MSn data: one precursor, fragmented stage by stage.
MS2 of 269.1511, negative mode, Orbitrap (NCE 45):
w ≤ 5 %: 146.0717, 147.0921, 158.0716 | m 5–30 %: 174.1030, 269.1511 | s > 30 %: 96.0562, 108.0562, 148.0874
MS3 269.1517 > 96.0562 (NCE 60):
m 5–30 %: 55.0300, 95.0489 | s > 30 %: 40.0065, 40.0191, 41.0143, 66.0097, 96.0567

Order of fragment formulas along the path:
C14H17N6- -(C10H11N3)-> C4H6N3-
1. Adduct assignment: [M-H]-
2. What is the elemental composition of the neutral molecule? C14H18N6
3. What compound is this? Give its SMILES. Cc1nc(C2CN(c3ncnc4c3CCCC4)C2)n[nH]1
